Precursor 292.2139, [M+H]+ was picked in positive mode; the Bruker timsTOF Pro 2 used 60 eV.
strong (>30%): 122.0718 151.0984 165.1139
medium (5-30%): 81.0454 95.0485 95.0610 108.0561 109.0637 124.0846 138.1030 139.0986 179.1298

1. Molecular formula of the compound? C15H25N5O
2. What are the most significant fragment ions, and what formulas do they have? 165.1139 C8H13N4+, 151.0984 C7H11N4+, 122.0718 C6H8N3+
3. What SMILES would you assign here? CC(C)C(=O)N1CCCN(c2ccnc(N(C)C)n2)CC1
